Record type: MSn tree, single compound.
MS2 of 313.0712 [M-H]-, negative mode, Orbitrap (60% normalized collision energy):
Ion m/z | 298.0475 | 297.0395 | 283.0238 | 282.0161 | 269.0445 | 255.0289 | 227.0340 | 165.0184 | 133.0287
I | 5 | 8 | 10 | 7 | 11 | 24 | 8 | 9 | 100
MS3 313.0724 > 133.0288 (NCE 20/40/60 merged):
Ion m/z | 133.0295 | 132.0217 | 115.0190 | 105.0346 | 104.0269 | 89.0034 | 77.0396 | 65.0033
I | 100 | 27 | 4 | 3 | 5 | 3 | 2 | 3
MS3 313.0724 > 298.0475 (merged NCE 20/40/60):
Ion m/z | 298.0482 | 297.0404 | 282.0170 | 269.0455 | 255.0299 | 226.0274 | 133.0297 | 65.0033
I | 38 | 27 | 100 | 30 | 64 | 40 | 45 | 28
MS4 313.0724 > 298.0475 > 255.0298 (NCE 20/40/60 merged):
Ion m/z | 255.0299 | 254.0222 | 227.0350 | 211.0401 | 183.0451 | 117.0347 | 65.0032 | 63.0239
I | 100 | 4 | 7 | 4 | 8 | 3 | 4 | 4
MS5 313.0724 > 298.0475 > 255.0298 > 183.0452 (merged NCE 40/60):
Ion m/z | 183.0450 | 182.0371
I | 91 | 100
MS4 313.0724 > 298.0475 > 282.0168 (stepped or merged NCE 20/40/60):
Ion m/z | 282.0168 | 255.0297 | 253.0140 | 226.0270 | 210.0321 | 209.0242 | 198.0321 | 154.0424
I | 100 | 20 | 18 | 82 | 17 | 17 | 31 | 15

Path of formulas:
C17H13O6- -(CH3)-> C16H10O6- -(C2H3O)-> C14H7O5-
C17H13O6- -(CH3)-> C16H10O6- -(CH4)-> C15H6O6-
Give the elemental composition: C17H14O6. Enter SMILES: COc1cc(OC)c2c(=O)cc(-c3ccc(O)c(O)c3)oc2c1. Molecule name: 5,7-Dimethoxyluteolin.
